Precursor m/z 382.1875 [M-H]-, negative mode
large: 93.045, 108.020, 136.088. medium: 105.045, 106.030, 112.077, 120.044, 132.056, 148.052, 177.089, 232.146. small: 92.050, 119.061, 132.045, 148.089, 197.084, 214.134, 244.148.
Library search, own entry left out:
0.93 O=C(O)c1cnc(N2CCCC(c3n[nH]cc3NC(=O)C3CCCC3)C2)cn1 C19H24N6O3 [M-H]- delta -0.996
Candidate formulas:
C16H30FNO8 (-2.0 ppm), C20H25N5O3 (-2.5 ppm), C17H34FNO3S2 (-4.3 ppm), C12H26FN7O6 (+5.0 ppm); 53 CHNOPSFCl formulas within 10 ppm
Formula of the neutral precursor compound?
C20H25N5O3
Can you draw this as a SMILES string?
O=C(O)c1cccc(N2CCCC(c3n[nH]cc3NC(=O)C3CCCC3)C2)n1
MS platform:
Bruker timsTOF Pro 2
Collision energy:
60 eV
CCS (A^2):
204.3
